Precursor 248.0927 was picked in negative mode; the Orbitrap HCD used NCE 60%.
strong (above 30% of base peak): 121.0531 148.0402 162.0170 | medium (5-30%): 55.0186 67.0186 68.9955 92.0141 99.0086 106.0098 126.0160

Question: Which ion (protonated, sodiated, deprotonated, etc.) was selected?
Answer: [M-H]-
Question: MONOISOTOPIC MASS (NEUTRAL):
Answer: 249.1001
Question: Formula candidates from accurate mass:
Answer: C11H17F2NOS (+0.3 ppm), C13H15NO4 (-0.5 ppm), C8H16ClN5O2 (+2.9 ppm), C7H16N5O3P (+3.6 ppm), C14H16FNS (+4.9 ppm); 6 CHNOPSFCl formulas within 5 ppm
Question: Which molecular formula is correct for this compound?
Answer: C13H15NO4
Question: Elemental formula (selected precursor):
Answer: C13H14NO4-
Question: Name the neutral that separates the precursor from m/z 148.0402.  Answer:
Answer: C5H8O2
Question: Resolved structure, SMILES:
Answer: COc1ccc(C)cc1N1CC(C(=O)O)CC1=O
